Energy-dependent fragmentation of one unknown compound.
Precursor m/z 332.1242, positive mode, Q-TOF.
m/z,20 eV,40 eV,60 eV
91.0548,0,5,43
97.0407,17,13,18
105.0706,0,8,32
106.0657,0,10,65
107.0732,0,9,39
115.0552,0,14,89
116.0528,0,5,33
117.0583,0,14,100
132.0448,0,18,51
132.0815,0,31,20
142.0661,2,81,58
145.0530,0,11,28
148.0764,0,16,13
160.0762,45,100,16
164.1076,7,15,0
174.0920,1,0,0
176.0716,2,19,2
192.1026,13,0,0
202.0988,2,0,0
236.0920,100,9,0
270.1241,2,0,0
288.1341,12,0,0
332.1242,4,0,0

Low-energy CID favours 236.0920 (C12H14NO4+), whereas high-energy CID favours 117.0583 (C8H7N+).
Identify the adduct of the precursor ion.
[M+H]+
Fragment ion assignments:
288.1341 C15H18N3O3+, 236.0920 C12H14NO4+, 192.1026 C11H14NO2+, 176.0716 C10H10NO2+, 164.1076 C10H14NO+, 160.0762 C10H10NO+, 148.0764 C9H10NO+, 145.0530 C9H7NO+
Composition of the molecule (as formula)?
C16H17N3O5
Structure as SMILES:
O(C)C(C)(C(=O)O)C(=O)Nc1cccc(Cn2cccnc2=O)c1
